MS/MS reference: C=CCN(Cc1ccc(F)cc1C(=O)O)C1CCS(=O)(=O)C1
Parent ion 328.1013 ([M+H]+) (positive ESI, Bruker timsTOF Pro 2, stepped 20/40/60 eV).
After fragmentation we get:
abundant [30-100%]: 153.036	176.075	328.102
less abundant [5-30%]: 77.039	97.045	151.020
low abundance [0-5%]: 95.030	96.082	125.040
